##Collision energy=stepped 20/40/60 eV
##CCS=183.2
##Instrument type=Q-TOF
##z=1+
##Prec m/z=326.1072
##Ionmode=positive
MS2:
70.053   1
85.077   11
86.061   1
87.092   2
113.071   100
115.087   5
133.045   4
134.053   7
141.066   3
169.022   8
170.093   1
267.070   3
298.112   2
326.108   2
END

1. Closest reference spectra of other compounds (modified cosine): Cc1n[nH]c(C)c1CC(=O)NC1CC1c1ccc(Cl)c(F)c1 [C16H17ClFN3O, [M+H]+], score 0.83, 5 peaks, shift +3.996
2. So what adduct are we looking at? [M+H]+
3. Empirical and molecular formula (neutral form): C15H17ClFN3O2
4. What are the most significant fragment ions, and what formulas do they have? 169.022 C9H7ClF+; 134.053 C9H7F+; 115.087 C5H11N2O+; 113.071 C5H9N2O+; 85.077 C4H9N2+
5. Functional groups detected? lactam, urea, benzene ring, piperazine, aryl fluoride, aryl chloride
6. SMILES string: CN1CCN(C(=O)NC2CC2c2ccc(Cl)c(F)c2)CC1=O
